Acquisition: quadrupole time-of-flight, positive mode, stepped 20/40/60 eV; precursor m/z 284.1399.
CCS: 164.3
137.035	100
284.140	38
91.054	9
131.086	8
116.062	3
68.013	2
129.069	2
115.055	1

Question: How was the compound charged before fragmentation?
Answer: [M+H]+
Question: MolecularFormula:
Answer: C16H17N3O2
Question: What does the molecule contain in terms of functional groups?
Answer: amide, benzene ring, pyrazole
Question: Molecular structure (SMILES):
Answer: CC1c2ccccc2CCN1C(=O)c1cc2n(n1)CCO2
